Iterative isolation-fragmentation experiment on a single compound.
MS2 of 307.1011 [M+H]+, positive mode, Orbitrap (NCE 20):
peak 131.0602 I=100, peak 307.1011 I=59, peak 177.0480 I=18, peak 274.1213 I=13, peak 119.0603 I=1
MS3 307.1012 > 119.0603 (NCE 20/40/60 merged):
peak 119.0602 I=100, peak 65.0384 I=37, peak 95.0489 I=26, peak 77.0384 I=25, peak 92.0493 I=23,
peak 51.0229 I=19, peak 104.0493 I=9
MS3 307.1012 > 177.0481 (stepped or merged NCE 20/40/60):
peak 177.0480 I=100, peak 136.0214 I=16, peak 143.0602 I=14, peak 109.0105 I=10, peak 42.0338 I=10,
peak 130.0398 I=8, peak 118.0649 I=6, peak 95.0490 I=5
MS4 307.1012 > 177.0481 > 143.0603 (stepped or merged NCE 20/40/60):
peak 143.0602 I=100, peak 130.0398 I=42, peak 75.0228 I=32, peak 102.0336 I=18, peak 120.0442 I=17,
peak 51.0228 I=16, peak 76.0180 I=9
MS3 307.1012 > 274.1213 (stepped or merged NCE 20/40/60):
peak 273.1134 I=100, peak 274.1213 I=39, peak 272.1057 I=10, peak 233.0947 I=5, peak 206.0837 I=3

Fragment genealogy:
C17H15N4S+ -(C10H8N2S)-> C7H7N2+
C17H15N4S+ -(C8H6N2)-> C9H9N2S+ -(H2S)-> C9H7N2+
C17H15N4S+ -(HS)-> C17H14N4+
{"formula": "C17H14N4S", "smiles": "Cc1nc(SCc2nc3ccccc3[nH]2)c2ccccc2n1"}
